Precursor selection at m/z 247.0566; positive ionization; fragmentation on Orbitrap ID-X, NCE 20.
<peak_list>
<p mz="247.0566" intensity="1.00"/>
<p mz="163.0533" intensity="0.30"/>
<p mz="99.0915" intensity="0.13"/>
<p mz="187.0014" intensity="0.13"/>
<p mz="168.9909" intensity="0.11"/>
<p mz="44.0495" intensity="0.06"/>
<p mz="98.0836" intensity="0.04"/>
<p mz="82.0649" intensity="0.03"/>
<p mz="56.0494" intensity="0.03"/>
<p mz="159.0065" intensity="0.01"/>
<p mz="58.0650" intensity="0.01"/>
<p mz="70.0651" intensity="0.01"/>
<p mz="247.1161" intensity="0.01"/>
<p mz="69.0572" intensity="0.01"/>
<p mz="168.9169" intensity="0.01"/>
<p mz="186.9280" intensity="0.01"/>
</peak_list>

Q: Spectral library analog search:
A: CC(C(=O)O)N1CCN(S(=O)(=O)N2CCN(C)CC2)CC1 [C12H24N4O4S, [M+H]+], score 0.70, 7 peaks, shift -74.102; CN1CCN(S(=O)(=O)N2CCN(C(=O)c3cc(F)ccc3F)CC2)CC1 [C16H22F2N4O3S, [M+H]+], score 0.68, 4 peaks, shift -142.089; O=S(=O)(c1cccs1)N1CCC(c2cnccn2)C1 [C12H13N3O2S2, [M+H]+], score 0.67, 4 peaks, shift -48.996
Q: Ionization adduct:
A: [M+H]+
Q: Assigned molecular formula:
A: C9H14N2O2S2
Q: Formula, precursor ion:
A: C9H15N2O2S2+
Q: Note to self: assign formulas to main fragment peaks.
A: 163.0533 C5H11N2O2S+, 99.0915 C5H11N2+, 44.0495 C2H6N+
Q: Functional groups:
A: secondary amine; sulfonamide; thiophene
Q: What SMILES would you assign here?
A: c1ccsc1S(=O)(=O)N1CCCNCC1
Q: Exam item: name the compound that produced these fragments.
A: 1-(THIOPHENE-2-SULFONYL)-1,4-DIAZEPANE
